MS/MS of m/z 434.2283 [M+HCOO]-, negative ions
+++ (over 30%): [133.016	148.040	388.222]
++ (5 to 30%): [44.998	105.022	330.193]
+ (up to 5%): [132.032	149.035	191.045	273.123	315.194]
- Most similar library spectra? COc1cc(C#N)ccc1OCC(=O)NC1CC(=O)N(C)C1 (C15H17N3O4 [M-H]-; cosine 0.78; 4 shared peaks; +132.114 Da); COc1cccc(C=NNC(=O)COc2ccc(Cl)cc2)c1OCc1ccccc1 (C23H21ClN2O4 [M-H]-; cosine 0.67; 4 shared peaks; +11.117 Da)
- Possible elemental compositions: C22H32FN3S (0.0 ppm), C21H31N3O4 (-3.5 ppm), C13H33ClFN7O3 (-4.2 ppm); 22 CHNOPSFCl formulas within 5 ppm
- State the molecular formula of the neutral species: C21H31N3O4
- Neutral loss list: CH2O2 (formic acid from the adduct) to 388.222
- What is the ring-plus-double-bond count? 8
- Assigned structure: COc1cc(C=NNC(=O)C2CCC(C(C)(C)C)CC2)ccc1OCC(N)=O
- Instrument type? Orbitrap ID-X, MSn scans merged into one pseudo-MS2
- Collision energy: merged NCE 15/20/40/60
